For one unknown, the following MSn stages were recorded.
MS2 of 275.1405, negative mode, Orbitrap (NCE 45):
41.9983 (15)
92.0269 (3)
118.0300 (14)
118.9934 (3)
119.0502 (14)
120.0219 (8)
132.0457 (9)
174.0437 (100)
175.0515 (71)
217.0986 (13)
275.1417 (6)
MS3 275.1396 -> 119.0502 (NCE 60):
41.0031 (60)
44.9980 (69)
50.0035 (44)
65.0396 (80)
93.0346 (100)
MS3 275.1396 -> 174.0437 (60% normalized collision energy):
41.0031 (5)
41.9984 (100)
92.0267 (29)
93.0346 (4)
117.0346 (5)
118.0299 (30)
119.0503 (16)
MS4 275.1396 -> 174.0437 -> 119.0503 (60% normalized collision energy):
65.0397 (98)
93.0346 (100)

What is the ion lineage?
C15H19N2O3- -(C6H13O)-> C9H6N2O2-
1. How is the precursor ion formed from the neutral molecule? [M-H]-
2. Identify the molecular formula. C15H20N2O3
3. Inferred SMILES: CC(C)(O)C(C)(C)NC(=O)Cc1noc2ccccc12
